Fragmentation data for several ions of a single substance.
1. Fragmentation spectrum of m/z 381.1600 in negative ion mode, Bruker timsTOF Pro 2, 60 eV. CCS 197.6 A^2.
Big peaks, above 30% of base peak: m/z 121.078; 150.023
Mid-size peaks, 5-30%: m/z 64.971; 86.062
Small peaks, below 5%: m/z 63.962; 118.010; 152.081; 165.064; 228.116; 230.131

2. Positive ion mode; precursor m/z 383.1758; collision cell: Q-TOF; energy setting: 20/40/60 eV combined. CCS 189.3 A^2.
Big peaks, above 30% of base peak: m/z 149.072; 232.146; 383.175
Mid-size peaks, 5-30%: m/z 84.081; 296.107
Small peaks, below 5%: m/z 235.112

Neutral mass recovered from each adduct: 382.1673 from 381.1600 as [M-H]-; 382.1685 from 383.1758 as [M+H]+.
Formula	C17H26N4O4S
Fragments	from the [M-H]- precursor, 150.023 C4H8NO3S-, 121.078 C7H9N2-, 86.062 C4H8NO-, 64.971 HO2S-, 63.962 O2S-
Name	3-[3-(morpholine-4-sulfonyl)piperidine-1-carbonyl]-4,5,6,7-tetrahydro-2H-indazole
Smiles	O=C(c1[nH]nc2c1CCCC2)N1CCCC(S(=O)(=O)N2CCOCC2)C1
